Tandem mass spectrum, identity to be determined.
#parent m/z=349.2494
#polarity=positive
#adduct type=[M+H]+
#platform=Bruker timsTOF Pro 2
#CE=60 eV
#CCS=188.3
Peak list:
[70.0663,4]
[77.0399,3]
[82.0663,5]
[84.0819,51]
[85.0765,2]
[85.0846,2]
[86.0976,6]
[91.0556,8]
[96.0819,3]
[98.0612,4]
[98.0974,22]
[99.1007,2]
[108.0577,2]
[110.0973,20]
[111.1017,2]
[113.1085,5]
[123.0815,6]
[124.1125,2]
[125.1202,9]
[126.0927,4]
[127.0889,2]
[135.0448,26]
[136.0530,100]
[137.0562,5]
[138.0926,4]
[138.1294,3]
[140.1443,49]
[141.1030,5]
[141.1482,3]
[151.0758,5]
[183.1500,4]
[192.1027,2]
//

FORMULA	C20H32N2O3
SMILES	COc1cc(C)ccc1OCCC(=O)NC1CCN(CC(C)C)CC1
NAME	3-(2-methoxy-4-methylphenoxy)-N-[1-(2-methylpropyl)piperidin-4-yl]propanamide
